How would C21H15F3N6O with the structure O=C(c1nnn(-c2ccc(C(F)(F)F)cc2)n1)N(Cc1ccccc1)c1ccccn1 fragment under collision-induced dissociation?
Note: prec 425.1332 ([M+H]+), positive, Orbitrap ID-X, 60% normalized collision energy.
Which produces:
>30% at m/z 91.054 [C7H7+]	145.026 [C7H4F3+].
5-30% at m/z 173.032	223.087.
<5% at m/z 104.062	147.055	163.037	207.092	225.103.
